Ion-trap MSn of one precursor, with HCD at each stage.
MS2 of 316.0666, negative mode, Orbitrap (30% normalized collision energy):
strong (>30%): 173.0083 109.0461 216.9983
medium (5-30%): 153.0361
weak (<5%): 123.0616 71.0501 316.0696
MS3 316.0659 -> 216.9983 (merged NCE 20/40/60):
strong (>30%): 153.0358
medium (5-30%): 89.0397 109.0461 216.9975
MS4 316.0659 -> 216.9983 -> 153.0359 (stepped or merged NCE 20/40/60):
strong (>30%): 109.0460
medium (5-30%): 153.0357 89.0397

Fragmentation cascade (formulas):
C13H15FNO5S- -(C5H9NO)-> C8H6FO4S- -(O2S)-> C8H6FO2-
- Adduct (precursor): [M-H]-
- Formula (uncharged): C13H16FNO5S
- Deduced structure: CCC1(O)CN(S(=O)(=O)c2cc(C(=O)O)cc(F)c2C)C1
